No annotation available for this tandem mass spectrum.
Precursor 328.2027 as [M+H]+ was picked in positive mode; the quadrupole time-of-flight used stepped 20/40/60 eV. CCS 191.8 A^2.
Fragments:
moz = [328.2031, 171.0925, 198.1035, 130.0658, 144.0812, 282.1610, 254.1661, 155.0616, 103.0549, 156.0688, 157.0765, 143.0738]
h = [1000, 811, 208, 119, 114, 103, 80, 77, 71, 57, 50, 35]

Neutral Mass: 327.1947
Formula: C19H25N3O2
Rdbe: 9
Groups: amide; benzene ring; pyrazole
Smiles: CCOC1(C(=O)NCc2cccc(-c3cnn(C)c3)c2)CCCC1
Name: 1-ethoxy-N-{[3-(1-methyl-1H-pyrazol-4-yl)phenyl]methyl}cyclopentane-1-carboxamide
